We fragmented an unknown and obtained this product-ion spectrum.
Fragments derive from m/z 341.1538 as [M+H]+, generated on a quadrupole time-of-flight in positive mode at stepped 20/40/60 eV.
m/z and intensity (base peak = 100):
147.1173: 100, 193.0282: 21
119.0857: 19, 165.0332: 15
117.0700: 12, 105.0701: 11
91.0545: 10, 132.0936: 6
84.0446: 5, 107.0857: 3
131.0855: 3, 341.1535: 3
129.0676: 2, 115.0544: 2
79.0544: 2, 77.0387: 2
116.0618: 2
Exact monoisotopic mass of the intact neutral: 340.1457. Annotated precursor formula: C16H25N2O4S+. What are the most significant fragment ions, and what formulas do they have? 147.1173 C11H15+; 132.0936 C10H12+; 84.0446 C4H6NO+. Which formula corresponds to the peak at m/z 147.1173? C11H15+. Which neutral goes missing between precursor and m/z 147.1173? C5H10N2O4S. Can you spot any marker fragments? 77.0387 = phenyl. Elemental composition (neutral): C16H24N2O4S. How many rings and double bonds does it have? 6. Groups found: amide; sulfonamide; benzene ring; morpholine. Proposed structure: Cc1c(C)c(C)c(S(=O)(=O)N2CCOC(C(N)=O)C2)c(C)c1C.
